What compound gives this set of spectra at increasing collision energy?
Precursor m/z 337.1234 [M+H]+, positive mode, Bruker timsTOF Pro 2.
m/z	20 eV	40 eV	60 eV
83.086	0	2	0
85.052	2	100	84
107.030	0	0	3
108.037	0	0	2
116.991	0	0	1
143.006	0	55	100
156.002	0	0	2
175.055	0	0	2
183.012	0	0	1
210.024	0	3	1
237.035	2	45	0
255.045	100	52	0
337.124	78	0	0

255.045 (C10H9ClFN4O+) is most intense at low collision energy but is overtaken by 143.006 (C7H5ClF+) at high collision energy.
Which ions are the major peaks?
255.045 C10H9ClFN4O+; 237.035 C10H7ClFN4+; 143.006 C7H5ClF+; 85.052 C2H5N4+
What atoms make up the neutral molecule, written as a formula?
C16H18ClFN4O
Deduced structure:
O=C(Cc1c(F)cccc1Cl)Nc1ncn(C2CCCCC2)n1
